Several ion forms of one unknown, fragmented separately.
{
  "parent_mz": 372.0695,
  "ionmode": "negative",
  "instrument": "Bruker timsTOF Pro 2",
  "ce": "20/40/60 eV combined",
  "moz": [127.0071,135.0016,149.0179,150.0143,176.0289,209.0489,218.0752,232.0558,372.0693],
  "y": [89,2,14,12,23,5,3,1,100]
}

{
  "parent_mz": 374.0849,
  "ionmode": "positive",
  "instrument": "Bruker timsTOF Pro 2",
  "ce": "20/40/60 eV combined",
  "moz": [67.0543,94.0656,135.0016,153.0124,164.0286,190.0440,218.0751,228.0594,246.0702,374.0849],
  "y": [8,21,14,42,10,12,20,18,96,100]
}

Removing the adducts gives 373.0768 from 372.0695 as [M-H]-, 373.0776 from 374.0849 as [M+H]+.
Identify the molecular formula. C17H16ClN5OS
Write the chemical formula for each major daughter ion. from the [M+H]+ precursor, 246.0702 C12H12N3OS+, 228.0594 C12H10N3S+, 218.0751 C11H12N3S+, 135.0016 C6H3N2S+, 94.0656 C6H8N+
Give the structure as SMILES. c1(N2CCCC(C(=O)Nc3ccc(Cl)cn3)C2)ncnc2sccc12
Which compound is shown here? N-(5-chloropyridin-2-yl)-1-{thieno[2,3-d]pyrimidin-4-yl}piperidine-3-carboxamide
